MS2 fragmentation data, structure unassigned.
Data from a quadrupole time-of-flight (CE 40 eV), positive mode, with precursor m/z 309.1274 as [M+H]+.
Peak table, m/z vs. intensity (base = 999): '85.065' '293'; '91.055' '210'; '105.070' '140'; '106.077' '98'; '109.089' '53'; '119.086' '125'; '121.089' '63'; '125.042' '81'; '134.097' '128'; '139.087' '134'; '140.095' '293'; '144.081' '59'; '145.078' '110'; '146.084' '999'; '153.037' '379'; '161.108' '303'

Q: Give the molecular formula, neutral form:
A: C15H20N2O3S
Q: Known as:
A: 3-[(3,4-dimethylbenzenesulfonyl)methyl]-5-(2-methylpropyl)-1,2,4-oxadiazole
Q: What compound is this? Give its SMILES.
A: O=S(=O)(Cc1noc(CC(C)C)n1)c1ccc(C)c(C)c1
